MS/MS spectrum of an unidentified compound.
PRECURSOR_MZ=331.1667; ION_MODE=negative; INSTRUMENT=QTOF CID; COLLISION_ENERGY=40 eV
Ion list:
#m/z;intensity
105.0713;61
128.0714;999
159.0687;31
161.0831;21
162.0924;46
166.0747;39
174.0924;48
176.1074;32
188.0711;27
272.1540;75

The [M-H]- assignment implies a neutral mass of 331.1667 + 1.0073 = 332.1740 Da.
formula_candidates=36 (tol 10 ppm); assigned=C18H24N2O4; error=+1.1 ppm; rdbe=8
Fragment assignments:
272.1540 C16H20N2O2-, loss of C2H3O2
174.0924 C11H12NO-, loss of C7H11NO3
162.0924 C10H12NO-, loss of C8H11NO3
128.0714 C6H10NO2-, loss of C12H13NO2
105.0713 C8H9-, loss of C10H14N2O4
Interpreted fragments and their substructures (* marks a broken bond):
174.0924 *CN(C)C(=O)c1cc(C)ccc1C
162.0924 *N(C)C(=O)c1cc(C)ccc1C
128.0714 *N1CCC(C(=O)O)CC1
105.0713 *c1cc(C)ccc1C
Formula C18H24N2O4 - structure Cc1ccc(C)c(C(=O)N(C)CC(=O)N2CCC(C(=O)O)CC2)c1.
